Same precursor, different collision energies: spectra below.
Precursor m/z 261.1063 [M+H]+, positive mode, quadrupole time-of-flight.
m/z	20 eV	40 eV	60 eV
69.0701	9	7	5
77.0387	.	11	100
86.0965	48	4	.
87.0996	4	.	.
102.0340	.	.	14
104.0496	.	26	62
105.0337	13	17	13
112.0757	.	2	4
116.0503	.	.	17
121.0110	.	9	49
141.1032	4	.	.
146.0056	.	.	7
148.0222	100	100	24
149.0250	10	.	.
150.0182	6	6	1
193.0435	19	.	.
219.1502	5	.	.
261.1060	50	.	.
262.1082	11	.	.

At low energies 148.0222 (C8H6NS+) dominates the spectrum; 77.0387 (C6H5+) does so at high energies.
Proposed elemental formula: C14H16N2OS
Assigned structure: N#Cc1ccccc1SCC(=O)NCC1CCC1
Compound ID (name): 2-[(2-cyanophenyl)sulfanyl]-N-(cyclobutylmethyl)acetamide
